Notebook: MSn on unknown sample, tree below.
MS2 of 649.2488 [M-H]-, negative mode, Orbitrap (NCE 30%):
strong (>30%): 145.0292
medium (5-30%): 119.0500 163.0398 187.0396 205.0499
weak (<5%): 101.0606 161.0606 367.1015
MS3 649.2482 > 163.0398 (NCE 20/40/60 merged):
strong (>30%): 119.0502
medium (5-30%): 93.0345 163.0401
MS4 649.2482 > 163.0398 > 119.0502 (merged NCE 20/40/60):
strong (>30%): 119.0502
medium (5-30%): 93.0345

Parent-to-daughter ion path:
C32H41O14- -(C23H34O11)-> C9H7O3- -(CO2)-> C8H7O-
formula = C32H42O14
class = Prenol lipids / Terpene glycosides
smiles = CC(=O)OCC1(O)CCC2C(COC3OC(CO)C(O)C(O)C3OC(=O)C=Cc3ccc(O)cc3)=COC(OC(=O)CC(C)C)C21
